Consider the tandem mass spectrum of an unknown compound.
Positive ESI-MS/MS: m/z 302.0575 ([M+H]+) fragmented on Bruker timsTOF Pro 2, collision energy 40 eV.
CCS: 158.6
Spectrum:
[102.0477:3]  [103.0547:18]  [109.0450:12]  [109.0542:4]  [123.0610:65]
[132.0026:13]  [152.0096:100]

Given [M+H]+, one obtains M = 302.0575 - 1.0073 = 301.0502 Da.
Note: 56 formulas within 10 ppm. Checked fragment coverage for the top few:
C14H8FN3O4 +1.1 ppm, 100%
C12H10F3N3OS +1.8 ppm, 100%
C9H11F4N3O2S -1.9 ppm, 100%
C11H9F2N3O5 -2.7 ppm, 100%
Both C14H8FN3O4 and C12H10F3N3OS rationalize the MS/MS pattern to the same extent, and the correct formula is C12H10F3N3OS (+1.8 ppm, RDBE 8).
Major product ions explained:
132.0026 C3H3FN3S+, loss of C9H8F2O
109.0450 C7H6F+, loss of C5H5F2N3OS; fluorobenzyl
103.0547 C8H7+, loss of C4H4F3N3OS
Q: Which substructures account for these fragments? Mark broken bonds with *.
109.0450 *Cc1ccccc1F
103.0547 *CCc1ccccc1*
These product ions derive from O=C(CCc1ccccc1F)Nc1nnc(C(F)F)s1, molecular formula C12H10F3N3OS.
